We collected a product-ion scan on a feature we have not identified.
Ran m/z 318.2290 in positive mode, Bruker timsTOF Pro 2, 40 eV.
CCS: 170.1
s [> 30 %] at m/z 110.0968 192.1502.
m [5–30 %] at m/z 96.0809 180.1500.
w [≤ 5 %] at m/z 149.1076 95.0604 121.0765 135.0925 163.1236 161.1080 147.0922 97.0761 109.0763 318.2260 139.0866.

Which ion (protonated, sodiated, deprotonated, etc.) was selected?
[M+H]+
Base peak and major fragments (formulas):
192.1502 C11H18N3+; 180.1500 C10H18N3+; 149.1076 C9H13N2+; 121.0765 C7H9N2+; 110.0968 C7H12N+; 96.0809 C6H10N+; 95.0604 C5H7N2+
The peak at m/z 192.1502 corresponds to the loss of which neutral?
C6H10N2O
Give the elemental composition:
C17H27N5O
What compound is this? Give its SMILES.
CN(CCC#N)C(=O)CCN1CCCC(Cc2nccn2C)C1
